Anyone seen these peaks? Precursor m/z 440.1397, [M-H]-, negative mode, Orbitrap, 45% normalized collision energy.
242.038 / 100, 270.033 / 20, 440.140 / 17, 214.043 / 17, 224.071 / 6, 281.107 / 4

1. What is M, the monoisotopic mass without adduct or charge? 441.1455
2. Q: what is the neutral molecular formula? C23H24ClN3O4
3. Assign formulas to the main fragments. 281.107 C14H18ClN2O2-; 270.033 C15H9ClNO2-; 242.038 C14H9ClNO-; 214.043 C13H9ClN-
4. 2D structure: O=C1C(=O)N(CCCN2CCOCC2)C(c2cccnc2)C1=C(O)c1ccc(Cl)cc1
